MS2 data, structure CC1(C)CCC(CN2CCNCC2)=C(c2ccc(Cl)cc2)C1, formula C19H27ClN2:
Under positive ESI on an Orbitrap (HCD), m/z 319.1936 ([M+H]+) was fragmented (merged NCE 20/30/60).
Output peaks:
#Mass,I,ion
69.070,47,C5H9+
87.091,18,C4H11N2+
128.062,6,C10H8+
142.077,17,C11H10+
163.031,37,C10H8Cl+
177.047,63,C11H10Cl+
233.109,100,C15H18Cl+
319.193,36,C19H28ClN2+
